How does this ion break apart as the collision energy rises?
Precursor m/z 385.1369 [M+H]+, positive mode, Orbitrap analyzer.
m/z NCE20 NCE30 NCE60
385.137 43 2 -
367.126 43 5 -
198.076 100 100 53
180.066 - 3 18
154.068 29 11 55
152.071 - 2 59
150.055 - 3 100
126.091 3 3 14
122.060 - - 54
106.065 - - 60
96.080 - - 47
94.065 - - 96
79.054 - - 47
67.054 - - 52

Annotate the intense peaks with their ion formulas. 367.126 C18H18F3N2O3+, 180.066 C9H10NO3+, 152.071 C8H10NO2+, 150.055 C8H8NO2+, 126.091 C7H12NO+, 122.060 C7H8NO+, 106.065 C7H8N+, 96.080 C6H10N+. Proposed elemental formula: C18H19F3N2O4. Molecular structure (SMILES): O=C(NCC(O)(c1ccccc1)C(F)(F)F)c1coc(C2CCOCC2)n1.
